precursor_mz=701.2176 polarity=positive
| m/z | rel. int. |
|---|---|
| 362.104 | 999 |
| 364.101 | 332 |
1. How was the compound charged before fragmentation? [2M+Na]+
2. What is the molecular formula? C19H18ClN3O
3. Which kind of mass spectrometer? Bruker timsTOF Pro 2
4. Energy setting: 40 eV
5. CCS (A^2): 256.6
